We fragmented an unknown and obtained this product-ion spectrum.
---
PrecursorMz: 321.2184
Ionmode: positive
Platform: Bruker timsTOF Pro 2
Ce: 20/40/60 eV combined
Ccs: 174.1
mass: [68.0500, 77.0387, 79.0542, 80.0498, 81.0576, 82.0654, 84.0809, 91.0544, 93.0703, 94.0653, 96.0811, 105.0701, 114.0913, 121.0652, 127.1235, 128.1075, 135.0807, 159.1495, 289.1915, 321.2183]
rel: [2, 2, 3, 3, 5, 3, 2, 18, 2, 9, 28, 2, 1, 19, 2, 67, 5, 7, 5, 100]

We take [M+H]+, so the intact neutral weighs 321.2184 - 1.0073 = 320.2111 Da.
Tolerance 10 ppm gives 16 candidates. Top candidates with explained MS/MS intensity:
C11H28N8OS +1.4 ppm, 76%
C18H28N2O3 +3.5 ppm, 100%
C12H29N6O2P +6.8 ppm, 76%
C11H25FN8O2 +8.3 ppm, 76%
Given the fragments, C18H28N2O3 is the most plausible formula (+3.5 ppm; RDBE 6).
Consistent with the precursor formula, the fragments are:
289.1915 C17H25N2O2+, loss of methanol (CH4O)
159.1495 C8H19N2O+, loss of C10H10O2
135.0807 C9H11O+, loss of C9H18N2O2
128.1075 C7H14NO+, loss of C11H15NO2
121.0652 C8H9O+, loss of C10H20N2O2
96.0811 C6H10N+, loss of C12H19NO3
94.0653 C6H8N+, loss of C12H21NO3
91.0544 C7H7+, loss of C11H22N2O3; benzyl/tropylium
81.0576 C5H7N+, loss of C13H22NO3
Which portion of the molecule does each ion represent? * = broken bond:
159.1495 *N(C)CC1CC(OC)CN1C
135.0807 *CCc1ccccc1OC
128.1075 *CC1CC(OC)CN1C
121.0652 *Cc1ccccc1OC
All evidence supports C18H28N2O3 with the connectivity COc1ccccc1CCC(=O)N(C)CC1CC(OC)CN1C.
Why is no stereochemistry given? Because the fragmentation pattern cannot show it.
